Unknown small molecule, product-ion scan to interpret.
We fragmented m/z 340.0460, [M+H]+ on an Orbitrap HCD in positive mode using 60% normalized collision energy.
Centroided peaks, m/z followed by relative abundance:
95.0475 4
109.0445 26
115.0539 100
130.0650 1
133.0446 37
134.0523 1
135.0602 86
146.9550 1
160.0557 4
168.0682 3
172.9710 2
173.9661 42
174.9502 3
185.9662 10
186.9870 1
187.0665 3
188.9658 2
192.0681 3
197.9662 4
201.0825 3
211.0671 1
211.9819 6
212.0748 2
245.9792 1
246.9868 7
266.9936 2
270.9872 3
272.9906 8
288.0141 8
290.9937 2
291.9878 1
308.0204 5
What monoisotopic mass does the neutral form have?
339.0383
What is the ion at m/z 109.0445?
C7H6F+
Neutral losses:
CH4O (methanol) to 308.0204
Predicted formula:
C14H15BrFN3O
Unsaturation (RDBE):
8
What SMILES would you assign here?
COC(C)(CNc1ncc(Br)cn1)c1ccccc1F
Molecule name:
5-Bromo-N-[2-(2-fluorophenyl)-2-methoxypropyl]pyrimidin-2-amine
